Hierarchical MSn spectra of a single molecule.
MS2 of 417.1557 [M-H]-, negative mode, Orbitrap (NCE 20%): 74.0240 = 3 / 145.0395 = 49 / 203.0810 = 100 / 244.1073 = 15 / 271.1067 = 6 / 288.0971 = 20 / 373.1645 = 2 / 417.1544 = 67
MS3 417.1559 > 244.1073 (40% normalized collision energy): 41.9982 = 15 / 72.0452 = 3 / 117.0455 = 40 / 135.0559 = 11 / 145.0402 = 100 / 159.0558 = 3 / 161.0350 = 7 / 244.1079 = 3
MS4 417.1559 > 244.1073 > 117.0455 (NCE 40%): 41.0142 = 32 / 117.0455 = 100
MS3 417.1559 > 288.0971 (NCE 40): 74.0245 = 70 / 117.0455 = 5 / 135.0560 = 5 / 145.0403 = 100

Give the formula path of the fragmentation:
C23H21N4O4- -(C10H7NO2)-> C13H14N3O2- -(C6H9NO2)-> C7H5N2-
C23H21N4O4- -(C9H7N)-> C14H14N3O4-
formula	C23H22N4O4
class	Organic acids and derivatives > Carboxylic acids and derivatives
smiles	O=C(CCCn1cnc2ccccc2c1=O)NC(Cc1c[nH]c2ccccc12)C(=O)O
